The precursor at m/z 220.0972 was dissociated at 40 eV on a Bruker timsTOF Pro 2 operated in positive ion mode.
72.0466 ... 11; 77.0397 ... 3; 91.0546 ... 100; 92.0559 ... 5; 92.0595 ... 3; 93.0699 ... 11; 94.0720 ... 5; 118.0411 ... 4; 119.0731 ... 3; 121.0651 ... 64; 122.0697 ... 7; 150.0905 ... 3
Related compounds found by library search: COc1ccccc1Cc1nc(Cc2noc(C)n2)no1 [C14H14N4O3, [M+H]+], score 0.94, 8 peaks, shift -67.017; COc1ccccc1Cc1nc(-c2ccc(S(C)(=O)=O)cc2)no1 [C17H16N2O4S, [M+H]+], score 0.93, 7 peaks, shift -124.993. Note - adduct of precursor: [M+H-CH3OH]+. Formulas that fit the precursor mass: C13H17NO4 (+1.5 ppm), C11H19F2NOS (+2.4 ppm), C14H13N5 (-3.8 ppm), C8H18ClN5O2 (+4.9 ppm), C11H22FNS2 (-6.5 ppm); 9 CHNOPSFCl formulas within 10 ppm. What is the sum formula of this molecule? C13H17NO4. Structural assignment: COC(=O)CCNC(=O)Cc1ccccc1OC.
